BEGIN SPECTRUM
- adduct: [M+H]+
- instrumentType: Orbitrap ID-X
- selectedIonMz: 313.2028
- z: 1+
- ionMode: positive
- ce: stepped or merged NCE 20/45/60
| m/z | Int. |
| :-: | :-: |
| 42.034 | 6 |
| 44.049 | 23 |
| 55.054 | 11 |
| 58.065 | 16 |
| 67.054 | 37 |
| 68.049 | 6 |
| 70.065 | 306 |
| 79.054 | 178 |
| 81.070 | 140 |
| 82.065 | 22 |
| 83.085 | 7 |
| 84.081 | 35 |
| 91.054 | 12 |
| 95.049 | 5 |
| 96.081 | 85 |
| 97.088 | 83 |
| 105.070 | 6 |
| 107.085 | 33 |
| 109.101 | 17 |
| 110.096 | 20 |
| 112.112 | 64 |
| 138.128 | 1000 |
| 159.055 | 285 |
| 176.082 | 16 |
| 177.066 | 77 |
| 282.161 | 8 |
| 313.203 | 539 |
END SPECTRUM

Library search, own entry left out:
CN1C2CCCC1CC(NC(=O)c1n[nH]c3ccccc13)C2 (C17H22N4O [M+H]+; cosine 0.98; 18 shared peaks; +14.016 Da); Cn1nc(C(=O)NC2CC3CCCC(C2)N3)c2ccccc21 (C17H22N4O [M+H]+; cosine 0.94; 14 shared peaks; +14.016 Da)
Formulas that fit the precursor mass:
C18H24N4O (+1.6 ppm), C10H28N6O3S (+3.7 ppm), C8H25FN10S (-4.2 ppm); 10 CHNOPSFCl formulas within 5 ppm
Which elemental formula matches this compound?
C18H24N4O
The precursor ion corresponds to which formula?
C18H25N4O+
Telltale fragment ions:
84.081 = tetrahydropyridinium (piperidine type)
Rings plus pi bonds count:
9
Compound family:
Indazoles
Report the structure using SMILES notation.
CN1C2CCCC1CC(NC(=O)c1nn(C)c3ccccc13)C2
